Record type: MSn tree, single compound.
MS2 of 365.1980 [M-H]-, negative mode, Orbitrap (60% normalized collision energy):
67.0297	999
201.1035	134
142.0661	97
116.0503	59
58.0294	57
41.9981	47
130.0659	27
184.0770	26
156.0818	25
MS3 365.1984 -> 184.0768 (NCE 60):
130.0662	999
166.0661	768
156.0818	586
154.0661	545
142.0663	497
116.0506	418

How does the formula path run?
C21H25N4O2- -(C9H15N3O)-> C12H10NO-
formula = C21H26N4O2
smiles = O=C(CCCc1c[nH]c2ccccc12)NC1CC(Cn2ccnc2)CC1O
